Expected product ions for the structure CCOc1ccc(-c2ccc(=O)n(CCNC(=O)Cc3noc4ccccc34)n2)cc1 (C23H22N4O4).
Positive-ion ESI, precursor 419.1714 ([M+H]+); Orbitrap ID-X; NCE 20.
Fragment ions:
data = {160.039: 5, 203.081: 74, 217.097: 16, 243.113: 76, 260.139: 100, 419.171: 58}
